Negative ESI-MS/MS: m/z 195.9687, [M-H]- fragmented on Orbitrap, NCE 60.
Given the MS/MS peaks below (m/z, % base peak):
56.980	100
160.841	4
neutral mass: 196.9758
formula: C5H2F3NO2S
smiles: O=C(O)c1cc(C(F)(F)F)ns1
